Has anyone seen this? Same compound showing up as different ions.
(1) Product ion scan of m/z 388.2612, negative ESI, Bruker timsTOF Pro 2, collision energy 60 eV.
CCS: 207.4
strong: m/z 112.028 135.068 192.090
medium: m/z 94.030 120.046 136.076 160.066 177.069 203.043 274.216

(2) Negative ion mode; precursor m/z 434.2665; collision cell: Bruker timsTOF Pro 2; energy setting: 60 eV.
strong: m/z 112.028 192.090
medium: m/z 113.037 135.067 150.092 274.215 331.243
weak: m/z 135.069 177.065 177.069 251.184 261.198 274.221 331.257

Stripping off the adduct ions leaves 389.2685 from 388.2612 as [M-H]-; 389.2683 from 434.2665 as [M+HCOO]-.
Which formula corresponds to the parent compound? C22H35N3O3
Give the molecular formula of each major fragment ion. from the [M-H]- precursor, 192.090 C10H12N2O2-, 136.076 C8H10NO-, 135.068 C8H9NO-, 120.046 C7H6NO-, 112.028 C4H4N2O2-
Best-matching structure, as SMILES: CCc1cc(C(=O)N(CC(=O)NC)CC2CCC(C(C)C)CC2)cn(C)c1=O
